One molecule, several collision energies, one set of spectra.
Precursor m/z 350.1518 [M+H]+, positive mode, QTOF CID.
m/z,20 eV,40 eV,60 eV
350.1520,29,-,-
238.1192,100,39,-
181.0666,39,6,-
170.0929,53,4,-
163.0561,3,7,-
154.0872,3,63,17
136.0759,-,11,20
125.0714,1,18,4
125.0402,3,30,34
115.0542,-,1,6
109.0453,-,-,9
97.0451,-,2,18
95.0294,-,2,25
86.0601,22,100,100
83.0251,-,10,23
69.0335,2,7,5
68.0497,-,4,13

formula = C17H20FN3O4
smiles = c1cc(F)ccc1OCCCC(=O)N1CC(O)CC1c1nc(C)no1
name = 4-(4-fluorophenoxy)-1-[(2R,4R)-4-hydroxy-2-(3-methyl-1,2,4-oxadiazol-5-yl)pyrrolidin-1-yl]butan-1-one
